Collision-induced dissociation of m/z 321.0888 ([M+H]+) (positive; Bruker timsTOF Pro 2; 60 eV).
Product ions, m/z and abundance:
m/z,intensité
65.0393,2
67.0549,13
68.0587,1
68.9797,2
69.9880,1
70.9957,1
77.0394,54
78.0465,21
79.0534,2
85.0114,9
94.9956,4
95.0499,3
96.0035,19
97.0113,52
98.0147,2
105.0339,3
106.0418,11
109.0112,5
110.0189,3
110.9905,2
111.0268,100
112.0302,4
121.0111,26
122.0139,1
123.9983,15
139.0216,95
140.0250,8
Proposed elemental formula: C13H15F3N2O2S
2D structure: CCc1ccsc1C(=O)NC1CCN(CC(F)(F)F)C1=O
